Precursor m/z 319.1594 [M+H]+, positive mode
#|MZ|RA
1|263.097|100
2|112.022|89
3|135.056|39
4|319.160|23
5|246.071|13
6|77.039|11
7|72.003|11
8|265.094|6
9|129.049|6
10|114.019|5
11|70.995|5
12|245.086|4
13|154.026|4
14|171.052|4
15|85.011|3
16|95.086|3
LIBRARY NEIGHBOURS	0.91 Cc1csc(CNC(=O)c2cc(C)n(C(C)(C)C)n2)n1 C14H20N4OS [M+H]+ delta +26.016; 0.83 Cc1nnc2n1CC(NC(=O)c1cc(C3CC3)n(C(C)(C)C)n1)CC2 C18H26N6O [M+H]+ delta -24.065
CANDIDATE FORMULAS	C16H22N4OS (+2.2 ppm), C13H20F6N2 (-3.0 ppm), C8H21ClF2N8O (+8.3 ppm); 34 CHNOPSFCl formulas within 10 ppm
FORMULA	C16H22N4OS
SMILES	Cc1csc(CNC(=O)c2cc(C3CC3)nn2C(C)(C)C)n1
INSTRUMENT	Bruker timsTOF Pro 2
COLLISION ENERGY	20/40/60 eV combined
CCS	183.2
